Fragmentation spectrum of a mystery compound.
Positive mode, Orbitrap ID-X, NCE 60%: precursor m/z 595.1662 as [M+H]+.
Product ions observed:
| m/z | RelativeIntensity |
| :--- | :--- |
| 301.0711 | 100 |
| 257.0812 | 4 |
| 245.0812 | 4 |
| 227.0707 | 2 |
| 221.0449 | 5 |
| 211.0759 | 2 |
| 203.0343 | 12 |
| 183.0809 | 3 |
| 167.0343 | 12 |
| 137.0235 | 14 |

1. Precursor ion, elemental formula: C27H31O15+
2. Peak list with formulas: 301.0711 C16H13O6+, 221.0449 C11H9O5+, 203.0343 C11H7O4+, 167.0343 C8H7O4+, 137.0235 C7H5O3+
3. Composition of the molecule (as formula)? C27H30O15
4. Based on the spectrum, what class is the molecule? Coumarin glycosides
5. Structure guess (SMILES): C1(O)(CO)COC(OCC2OC(Oc3cc(OC)cc4oc(=O)cc(-c5ccc(O)c(O)c5)c34)C(O)C(O)C2O)C1O
